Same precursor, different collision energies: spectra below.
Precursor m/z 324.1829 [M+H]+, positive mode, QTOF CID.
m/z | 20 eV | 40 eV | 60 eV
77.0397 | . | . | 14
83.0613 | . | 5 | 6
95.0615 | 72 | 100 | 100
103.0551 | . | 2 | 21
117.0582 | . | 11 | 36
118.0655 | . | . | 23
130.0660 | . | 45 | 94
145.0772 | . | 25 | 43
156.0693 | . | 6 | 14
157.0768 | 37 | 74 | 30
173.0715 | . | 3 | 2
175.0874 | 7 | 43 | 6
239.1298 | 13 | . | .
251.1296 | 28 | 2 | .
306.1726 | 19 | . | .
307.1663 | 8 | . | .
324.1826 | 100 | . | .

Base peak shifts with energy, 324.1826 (C18H22N5O+) first, then 95.0615 (C5H7N2+) at the top of the ramp.
1. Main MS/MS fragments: 306.1726 C18H20N5+; 175.0874 C10H11N2O+; 157.0768 C10H9N2+; 156.0693 C10H8N2+; 145.0772 C9H9N2+; 95.0615 C5H7N2+; 77.0397 C6H5+
2. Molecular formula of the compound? C18H21N5O
3. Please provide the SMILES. Cn1nccc1CNC1CCOC1c1ccnn1-c1ccccc1
